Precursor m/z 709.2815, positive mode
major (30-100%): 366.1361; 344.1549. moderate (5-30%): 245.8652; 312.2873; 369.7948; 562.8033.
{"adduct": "[2M+Na]+", "formula": "C17H21N5OS", "instrument": "Bruker timsTOF Pro 2", "collision_energy": "20 eV", "ccs": "256.3"}
